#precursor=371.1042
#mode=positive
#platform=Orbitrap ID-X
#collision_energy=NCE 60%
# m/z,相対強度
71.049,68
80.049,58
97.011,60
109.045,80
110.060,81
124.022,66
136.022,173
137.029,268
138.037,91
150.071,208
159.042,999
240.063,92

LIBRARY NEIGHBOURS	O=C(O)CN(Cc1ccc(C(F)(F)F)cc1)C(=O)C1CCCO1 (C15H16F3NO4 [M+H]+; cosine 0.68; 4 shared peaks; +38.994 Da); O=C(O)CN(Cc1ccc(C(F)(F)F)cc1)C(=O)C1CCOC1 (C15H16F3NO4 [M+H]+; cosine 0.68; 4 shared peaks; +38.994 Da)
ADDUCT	[M+H]+
CANDIDATE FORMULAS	C11H23Cl2F3N4S (-0.9 ppm), C16H20Cl2N4O2 (+1.6 ppm), C17H17F3N2O2S (+1.7 ppm), C16H16F2N2O6 (-1.9 ppm); 69 CHNOPSFCl formulas within 5 ppm
FORMULA	C17H17F3N2O2S
SMILES	CN(Cc1ccccc1C(F)(F)F)C(=O)c1cnc(C2CCCO2)s1
